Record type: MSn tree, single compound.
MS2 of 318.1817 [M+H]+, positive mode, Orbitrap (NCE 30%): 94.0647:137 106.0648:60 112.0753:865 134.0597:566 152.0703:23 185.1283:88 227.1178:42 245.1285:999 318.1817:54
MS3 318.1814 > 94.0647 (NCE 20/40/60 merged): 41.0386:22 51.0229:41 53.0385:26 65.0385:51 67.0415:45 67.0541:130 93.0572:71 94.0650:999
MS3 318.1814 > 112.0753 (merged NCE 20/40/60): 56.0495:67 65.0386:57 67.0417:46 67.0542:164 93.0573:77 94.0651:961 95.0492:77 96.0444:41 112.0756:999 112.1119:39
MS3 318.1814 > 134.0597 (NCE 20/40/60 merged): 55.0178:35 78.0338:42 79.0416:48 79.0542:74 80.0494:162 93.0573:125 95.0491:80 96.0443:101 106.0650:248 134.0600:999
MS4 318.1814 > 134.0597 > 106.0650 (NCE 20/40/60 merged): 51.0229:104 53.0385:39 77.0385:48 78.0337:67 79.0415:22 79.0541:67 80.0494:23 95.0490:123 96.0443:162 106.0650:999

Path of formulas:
C17H24N3O3+ -(C11H16N2O3)-> C6H8N+
C17H24N3O3+ -(C11H14N2O2)-> C6H10NO+
C17H24N3O3+ -(C9H16N2O2)-> C8H8NO+ -(CO)-> C7H8N+
1. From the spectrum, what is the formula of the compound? C17H23N3O3
2. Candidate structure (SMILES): O=C(C1CC2OCCC2N1C(=O)CCc1cccnc1)N(C)C
